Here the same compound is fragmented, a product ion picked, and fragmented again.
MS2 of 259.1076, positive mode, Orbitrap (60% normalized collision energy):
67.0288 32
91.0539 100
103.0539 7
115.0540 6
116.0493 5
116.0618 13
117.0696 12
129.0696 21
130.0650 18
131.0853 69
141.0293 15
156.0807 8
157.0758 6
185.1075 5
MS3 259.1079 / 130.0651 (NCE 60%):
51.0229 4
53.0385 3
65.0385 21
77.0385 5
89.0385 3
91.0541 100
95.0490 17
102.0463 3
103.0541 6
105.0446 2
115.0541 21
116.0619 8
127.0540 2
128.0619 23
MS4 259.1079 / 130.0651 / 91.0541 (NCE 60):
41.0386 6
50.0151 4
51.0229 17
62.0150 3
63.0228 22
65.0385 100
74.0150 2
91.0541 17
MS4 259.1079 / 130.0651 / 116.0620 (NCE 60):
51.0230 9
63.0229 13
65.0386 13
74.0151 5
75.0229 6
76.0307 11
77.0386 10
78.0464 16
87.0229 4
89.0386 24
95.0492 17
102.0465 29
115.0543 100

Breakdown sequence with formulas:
C14H15N2O3+, minus C5H7NO3 gives C9H8N+, minus C2HN gives C7H7+
C14H15N2O3+, minus C5H7NO3 gives C9H8N+, minus N gives C9H8+
What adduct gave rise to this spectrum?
[M+H]+
Composition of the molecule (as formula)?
C14H14N2O3
Write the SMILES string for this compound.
O=C(O)c1coc(N2CCC(c3ccccc3)C2)n1
